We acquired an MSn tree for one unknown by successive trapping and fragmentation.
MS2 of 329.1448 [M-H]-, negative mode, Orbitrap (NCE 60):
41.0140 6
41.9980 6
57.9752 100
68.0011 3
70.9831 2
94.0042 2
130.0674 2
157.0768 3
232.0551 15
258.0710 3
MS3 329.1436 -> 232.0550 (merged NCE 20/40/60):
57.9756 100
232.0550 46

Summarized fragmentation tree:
C17H21N4OS- -(C6H11N)-> C11H10N3OS-
Give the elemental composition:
C17H22N4OS
Enter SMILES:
c1(Cc2n[nH]c(SCCN3CCCC3)nc2=O)ccccc1C
